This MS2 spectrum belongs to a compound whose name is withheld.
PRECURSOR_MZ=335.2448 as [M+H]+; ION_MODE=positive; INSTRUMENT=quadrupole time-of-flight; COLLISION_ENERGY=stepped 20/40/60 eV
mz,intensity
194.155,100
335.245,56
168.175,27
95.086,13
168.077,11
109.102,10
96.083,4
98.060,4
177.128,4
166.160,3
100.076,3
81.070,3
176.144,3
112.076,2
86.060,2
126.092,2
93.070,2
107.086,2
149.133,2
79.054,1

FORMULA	C18H30N4O2
SMILES	C1CCCCCC12CCCN(C(=O)NCCCc1nc(C)no1)C2
